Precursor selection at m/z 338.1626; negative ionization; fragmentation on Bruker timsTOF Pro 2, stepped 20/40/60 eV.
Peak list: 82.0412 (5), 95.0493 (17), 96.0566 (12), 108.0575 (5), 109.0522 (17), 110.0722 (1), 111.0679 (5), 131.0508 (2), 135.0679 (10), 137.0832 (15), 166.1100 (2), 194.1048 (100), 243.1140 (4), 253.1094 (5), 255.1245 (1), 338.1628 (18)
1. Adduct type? [M-H]-
2. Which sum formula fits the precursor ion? C18H20N5O2-
3. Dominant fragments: 194.1048 C8H12N5O-; 137.0832 C6H9N4-; 135.0679 C6H7N4-; 111.0679 C4H7N4-; 109.0522 C4H5N4-; 108.0575 C5H6N3-; 96.0566 C4H6N3-; 82.0412 C3H4N3-
4. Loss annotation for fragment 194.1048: C10H8O
5. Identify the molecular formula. C18H21N5O2
6. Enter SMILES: CNC(=O)C1Cn2c(C)nnc2CN1Cc1c(C)oc2ccccc12
